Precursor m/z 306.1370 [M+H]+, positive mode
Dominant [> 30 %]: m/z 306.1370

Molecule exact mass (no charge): 305.1295. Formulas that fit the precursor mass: C16H20ClN3O (+0.8 ppm), C15H20N3O2P (+1.3 ppm), C12H21FN3O3P (-2.4 ppm); 14 CHNOPSFCl formulas within 5 ppm. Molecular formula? C16H20ClN3O. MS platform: Orbitrap ID-X. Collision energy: NCE 20%.
